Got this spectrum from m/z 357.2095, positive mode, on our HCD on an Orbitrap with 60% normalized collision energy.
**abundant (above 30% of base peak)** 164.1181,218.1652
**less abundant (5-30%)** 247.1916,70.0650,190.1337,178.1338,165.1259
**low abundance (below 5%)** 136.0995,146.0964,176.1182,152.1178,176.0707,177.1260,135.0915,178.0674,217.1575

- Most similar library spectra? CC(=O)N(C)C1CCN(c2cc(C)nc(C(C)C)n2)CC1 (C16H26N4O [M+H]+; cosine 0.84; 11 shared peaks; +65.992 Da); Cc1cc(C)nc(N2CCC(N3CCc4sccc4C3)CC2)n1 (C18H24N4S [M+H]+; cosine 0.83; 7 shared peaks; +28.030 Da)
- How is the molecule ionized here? [M+H]+
- Theoretical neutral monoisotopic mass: 356.2024
- What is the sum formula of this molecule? C17H26F2N4O2
- Structure, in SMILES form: Cc1cc(N2CCC(N(C)C(=O)COC(F)F)CC2)nc(C(C)C)n1
